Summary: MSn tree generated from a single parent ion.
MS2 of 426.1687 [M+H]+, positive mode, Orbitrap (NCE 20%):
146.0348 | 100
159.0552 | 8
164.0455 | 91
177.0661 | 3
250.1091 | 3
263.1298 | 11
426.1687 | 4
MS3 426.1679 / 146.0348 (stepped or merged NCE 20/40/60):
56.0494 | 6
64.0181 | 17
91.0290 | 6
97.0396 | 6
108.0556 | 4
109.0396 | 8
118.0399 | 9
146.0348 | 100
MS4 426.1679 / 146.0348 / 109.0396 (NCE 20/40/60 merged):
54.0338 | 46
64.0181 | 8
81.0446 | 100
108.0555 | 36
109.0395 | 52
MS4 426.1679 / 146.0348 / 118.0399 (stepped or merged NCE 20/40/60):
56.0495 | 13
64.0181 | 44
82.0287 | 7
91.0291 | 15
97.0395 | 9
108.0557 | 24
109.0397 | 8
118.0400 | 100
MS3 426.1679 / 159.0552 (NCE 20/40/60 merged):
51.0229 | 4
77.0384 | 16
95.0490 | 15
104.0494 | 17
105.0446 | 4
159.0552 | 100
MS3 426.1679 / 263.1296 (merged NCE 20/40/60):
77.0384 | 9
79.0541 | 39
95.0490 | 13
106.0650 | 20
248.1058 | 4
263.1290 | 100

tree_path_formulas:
C23H20N7O2+, minus C16H16N4O gives C7H4N3O+, minus CO gives C6H4N3+
C23H20N7O2+, minus C14H13N5O gives C9H7N2O+
C23H20N7O2+, minus C7H5N3O2 gives C16H15N4+
FORMULA: C23H19N7O2
SMILES: Cc1cc(NC(=O)c2nn(C)c3ccccc23)ccc1NC(=O)c1cnn2cccnc12
